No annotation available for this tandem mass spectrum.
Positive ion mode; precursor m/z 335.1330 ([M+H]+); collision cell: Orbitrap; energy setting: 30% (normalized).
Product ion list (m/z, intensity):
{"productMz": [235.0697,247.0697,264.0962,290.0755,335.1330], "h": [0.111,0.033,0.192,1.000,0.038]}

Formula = C16H19FN4OS
Smiles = CCNC(=O)N1CCCC(c2nnc(-c3ccccc3F)s2)C1
